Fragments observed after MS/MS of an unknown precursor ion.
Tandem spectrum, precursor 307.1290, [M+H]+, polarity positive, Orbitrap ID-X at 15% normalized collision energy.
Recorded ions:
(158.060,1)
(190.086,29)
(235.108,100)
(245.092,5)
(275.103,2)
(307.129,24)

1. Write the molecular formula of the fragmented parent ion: C15H19N2O5+
2. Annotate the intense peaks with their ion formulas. 245.092 C13H13N2O3+, 235.108 C12H15N2O3+, 190.086 C11H12NO2+
3. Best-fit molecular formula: C15H18N2O5
4. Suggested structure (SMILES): COC(=O)c1ccc2c(c1)CCC(NC(=O)C(C)O)C(=O)N2
